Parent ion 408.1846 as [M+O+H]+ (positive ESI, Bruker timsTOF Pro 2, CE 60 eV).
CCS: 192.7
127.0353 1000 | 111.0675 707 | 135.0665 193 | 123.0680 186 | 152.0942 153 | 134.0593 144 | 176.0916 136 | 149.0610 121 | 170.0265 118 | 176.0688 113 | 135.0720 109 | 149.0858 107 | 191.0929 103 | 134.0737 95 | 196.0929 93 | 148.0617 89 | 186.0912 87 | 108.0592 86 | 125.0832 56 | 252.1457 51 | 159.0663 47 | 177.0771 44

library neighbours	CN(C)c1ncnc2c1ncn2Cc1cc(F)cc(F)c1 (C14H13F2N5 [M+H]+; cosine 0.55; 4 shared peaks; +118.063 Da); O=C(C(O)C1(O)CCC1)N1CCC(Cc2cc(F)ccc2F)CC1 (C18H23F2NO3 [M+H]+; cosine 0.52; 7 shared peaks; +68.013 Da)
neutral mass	391.1820
candidate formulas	C19H23F2N5O2 (+1.1 ppm), C14H32ClFN3O4P (+5.4 ppm), C12H29N3O11 (+5.6 ppm), C12H28F3N7S2 (+6.2 ppm), C19H28F3NO2S (+8.0 ppm); 76 CHNOPSFCl formulas within 10 ppm
formula	C19H23F2N5O2
fragments	252.1457 C11H18N5O2+; 196.0929 C11H12F2N+; 191.0929 C9H11N4O+; 186.0912 C12H12NO+; 176.0916 C8H10N5+; 148.0617 C6H6N5+; 135.0665 C6H7N4+; 127.0353 C7H5F2+
groups	amide; methoxy; benzene ring; pyrrolidine; pyrimidine; aryl fluoride
smiles	COC1CN(c2ccnc(N)n2)CC1NC(=O)CCCc1cc(F)ccc1F
